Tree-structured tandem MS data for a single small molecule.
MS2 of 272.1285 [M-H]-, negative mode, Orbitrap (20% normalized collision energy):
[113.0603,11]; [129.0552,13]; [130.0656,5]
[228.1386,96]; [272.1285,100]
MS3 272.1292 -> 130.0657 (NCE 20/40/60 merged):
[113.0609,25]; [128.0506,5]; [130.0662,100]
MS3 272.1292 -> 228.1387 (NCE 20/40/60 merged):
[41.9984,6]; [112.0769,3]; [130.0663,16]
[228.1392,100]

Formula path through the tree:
C16H18NO3- -(C7H10O3)-> C9H8N-
C16H18NO3- -(CO2)-> C15H18NO-
{"formula": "C16H19NO3", "name": "2-(1-ethylcyclopropanecarbonyl)-1,2,3,4-tetrahydroisoquinoline-5-carboxylic acid", "smiles": "CCC1(C(=O)N2CCc3c(cccc3C(=O)O)C2)CC1"}
